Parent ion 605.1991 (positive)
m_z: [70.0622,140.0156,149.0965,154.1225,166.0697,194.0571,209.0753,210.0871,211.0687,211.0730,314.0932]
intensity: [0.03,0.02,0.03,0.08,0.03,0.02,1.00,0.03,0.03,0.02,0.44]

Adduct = [2M+Na]+
Formula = C14H17N3O2S
Precursor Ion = C28H34N6NaO4S2+
Fragments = 314.0932 C14H17N3NaO2S+
Smiles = Cc1csc(C2CCCCN2C(=O)c2cc(C)on2)n1
Instrument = Bruker timsTOF Pro 2
Collision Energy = 60 eV
Ccs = 241.4
